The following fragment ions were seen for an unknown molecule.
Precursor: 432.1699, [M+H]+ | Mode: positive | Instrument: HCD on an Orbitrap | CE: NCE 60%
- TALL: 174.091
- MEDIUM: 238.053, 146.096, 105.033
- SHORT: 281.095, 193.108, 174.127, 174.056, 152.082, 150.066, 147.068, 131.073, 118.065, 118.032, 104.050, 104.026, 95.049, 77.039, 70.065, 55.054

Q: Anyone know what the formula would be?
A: C20H25N5O4S
Q: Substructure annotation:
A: amide; methoxy; sulfonamide; benzene ring; piperazine; pyrrolidine
Q: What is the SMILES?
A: COc1ccc(N2CCN(C(=O)c3ccc(S(=O)(=O)N4CCCC4)cc3)CC2)nn1
